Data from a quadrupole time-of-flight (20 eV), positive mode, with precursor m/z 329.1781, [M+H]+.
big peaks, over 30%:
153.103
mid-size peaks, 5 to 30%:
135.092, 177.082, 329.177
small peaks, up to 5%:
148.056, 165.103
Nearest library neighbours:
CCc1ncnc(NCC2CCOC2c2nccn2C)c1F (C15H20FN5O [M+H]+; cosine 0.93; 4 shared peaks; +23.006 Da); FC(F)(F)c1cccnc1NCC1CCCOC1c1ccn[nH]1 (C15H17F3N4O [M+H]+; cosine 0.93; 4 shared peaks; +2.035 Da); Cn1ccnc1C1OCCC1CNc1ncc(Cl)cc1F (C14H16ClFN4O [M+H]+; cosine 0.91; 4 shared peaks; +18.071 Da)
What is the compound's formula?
C18H21FN4O
What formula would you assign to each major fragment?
177.082 C10H10FN2+; 153.103 C8H13N2O+; 135.092 C8H11N2+
SMILES:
CC(NCC1CCCOC1c1ccn[nH]1)c1ccc(C#N)c(F)c1
